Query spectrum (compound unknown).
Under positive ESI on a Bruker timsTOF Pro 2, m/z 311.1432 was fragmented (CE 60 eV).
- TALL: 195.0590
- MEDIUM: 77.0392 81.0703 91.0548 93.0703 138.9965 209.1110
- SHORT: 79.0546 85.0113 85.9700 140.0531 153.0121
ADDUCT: [M+H]+
FORMULA: C15H22N2O3S
SMILES: CCOC(=O)C(C)(C)C(=O)Nc1nc2c(s1)CCCCC2
